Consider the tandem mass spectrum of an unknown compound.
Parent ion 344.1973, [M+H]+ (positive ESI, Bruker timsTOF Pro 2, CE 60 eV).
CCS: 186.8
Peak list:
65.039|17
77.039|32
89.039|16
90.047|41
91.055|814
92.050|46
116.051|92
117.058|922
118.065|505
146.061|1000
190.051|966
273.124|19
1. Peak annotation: 190.051 C10H8NO3+, 146.061 C9H8NO+, 117.058 C8H7N+
2. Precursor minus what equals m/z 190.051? C9H18N2
3. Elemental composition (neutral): C19H25N3O3
4. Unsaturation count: 9
5. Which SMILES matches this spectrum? O=C(c1ccc(N2CCOC2=O)cc1)N1CCCC(N2CCCC2)C1
